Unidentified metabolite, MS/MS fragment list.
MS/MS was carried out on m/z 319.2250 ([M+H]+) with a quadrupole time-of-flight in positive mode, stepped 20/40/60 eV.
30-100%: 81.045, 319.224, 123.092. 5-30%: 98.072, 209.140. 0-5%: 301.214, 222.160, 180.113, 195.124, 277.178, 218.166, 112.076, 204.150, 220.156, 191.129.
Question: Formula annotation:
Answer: C16H26N6O
Question: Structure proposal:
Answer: CC(C)n1nccc1CN1CCCC(O)(Cc2nncn2C)C1
